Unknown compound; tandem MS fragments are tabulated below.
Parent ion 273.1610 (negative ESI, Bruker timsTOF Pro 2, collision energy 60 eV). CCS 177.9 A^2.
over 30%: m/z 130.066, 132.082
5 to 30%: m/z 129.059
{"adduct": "[M-H]-", "formula": "C16H22N2O2", "smiles": "C1CCc2cc(NC(=O)CNC(=O)C(C)(C)C)ccc21", "name": "N-{[(2,3-dihydro-1H-inden-5-yl)carbamoyl]methyl}-2,2-dimethylpropanamide"}
